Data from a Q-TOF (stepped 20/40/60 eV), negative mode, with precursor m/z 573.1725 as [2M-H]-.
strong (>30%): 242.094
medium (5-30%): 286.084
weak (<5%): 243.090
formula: C14H13N3O4
precursor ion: C28H25N6O8-
smiles: O=C(O)C1CCCN1C(=O)c1cnc2ccccn2c1=O
